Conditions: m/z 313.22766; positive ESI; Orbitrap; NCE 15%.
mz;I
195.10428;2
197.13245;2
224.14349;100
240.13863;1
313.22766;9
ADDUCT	[M+H]+
FORMULA	C20H28N2O
SMILES	CCc1cccc(CC)c1C(OCCN(C)C)c1ccncc1
